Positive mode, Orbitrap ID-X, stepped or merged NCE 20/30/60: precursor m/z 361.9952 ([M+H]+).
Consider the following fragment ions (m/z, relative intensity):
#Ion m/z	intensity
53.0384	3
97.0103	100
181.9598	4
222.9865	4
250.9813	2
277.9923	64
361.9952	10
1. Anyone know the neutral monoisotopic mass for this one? 360.9884
2. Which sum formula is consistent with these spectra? C15H12BrN3OS
3. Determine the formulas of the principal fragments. 277.9923 C11H9BrN3O+, 222.9865 C9H8BrN2+, 97.0103 C5H5S+
4. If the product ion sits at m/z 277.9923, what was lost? C4H4S
5. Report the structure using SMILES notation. O=c1c(NCc2cccs2)nccn1-c1ccc(Br)cc1
